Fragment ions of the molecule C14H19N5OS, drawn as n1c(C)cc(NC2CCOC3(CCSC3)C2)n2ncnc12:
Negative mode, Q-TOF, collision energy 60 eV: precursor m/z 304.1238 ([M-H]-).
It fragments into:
82.028 (3)
83.037 (100)
93.021 (4)
105.045 (3)
106.041 (23)
107.036 (41)
119.036 (6) "C5H3N4-"
120.043 (9)
132.031 (15) "C5H2N5-"
132.056 (5)
133.052 (2) "C6H5N4-"
146.047 (7) "C6H4N5-"
147.054 (17)
147.068 (42) "C7H7N4-"
148.063 (88) "C6H6N5-"
174.078 (16) "C8H8N5-"
CCS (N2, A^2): 174.5
